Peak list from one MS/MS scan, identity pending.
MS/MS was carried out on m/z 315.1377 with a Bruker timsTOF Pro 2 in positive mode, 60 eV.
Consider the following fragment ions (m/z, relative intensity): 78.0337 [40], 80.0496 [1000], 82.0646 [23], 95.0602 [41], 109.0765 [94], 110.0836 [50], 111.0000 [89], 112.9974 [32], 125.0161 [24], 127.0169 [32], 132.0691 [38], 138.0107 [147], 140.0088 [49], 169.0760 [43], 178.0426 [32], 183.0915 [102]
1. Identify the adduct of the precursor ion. [M+H]+
2. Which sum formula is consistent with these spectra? C17H19ClN4
3. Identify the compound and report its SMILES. CC(C)c1c(NCc2cc[nH]c2)cnn1-c1ccccc1Cl
4. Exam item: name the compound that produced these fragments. 1-(2-chlorophenyl)-5-(propan-2-yl)-N-[(1H-pyrrol-3-yl)methyl]-1H-pyrazol-4-amine
